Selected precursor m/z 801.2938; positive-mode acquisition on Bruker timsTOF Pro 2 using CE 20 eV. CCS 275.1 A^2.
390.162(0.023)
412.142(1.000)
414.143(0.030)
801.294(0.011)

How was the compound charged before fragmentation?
[2M+Na]+
Neutral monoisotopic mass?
389.1522
Assigned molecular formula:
C18H23N5O3S
